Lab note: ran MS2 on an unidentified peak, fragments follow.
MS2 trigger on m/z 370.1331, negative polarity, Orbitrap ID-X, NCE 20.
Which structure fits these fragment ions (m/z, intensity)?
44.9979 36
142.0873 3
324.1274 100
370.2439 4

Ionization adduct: [M+HCOO]-. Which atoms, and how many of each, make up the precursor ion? C17H24NO6S-. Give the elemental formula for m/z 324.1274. C16H22NO4S-. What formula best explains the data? C16H23NO4S. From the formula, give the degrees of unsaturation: 6. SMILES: Cc1ccc(CNC(=O)C2(C(C)C)COC2)cc1S(C)(=O)=O. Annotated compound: N-[(3-methanesulfonyl-4-methylphenyl)methyl]-3-(propan-2-yl)oxetane-3-carboxamide.
